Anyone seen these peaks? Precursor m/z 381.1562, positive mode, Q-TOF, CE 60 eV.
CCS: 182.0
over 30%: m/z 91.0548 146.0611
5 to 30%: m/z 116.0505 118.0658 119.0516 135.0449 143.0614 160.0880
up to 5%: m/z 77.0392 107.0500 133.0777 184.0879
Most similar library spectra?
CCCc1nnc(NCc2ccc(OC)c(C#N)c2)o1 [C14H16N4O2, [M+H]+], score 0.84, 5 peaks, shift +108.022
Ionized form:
[M+H]+
Which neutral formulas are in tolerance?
C20H20N4O4 (+1.2 ppm), C13H17F5N8 (-1.9 ppm), C10H21ClF4N8O (+6.9 ppm); 109 CHNOPSFCl formulas within 10 ppm
From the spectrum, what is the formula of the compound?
C20H20N4O4
What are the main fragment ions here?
160.0880 C9H10N3+; 146.0611 C9H8NO+; 143.0614 C9H7N2+; 135.0449 C8H7O2+; 119.0516 C8H7O+; 118.0658 C8H8N+; 116.0505 C8H6N+; 91.0548 C7H7+
Anything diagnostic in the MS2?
77.0392 = phenyl
Present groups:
amide, aniline nitrogen, benzene ring
Candidate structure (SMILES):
CNC(=O)c1cc(C)ccc1NCc1noc(C2COc3ccccc3O2)n1
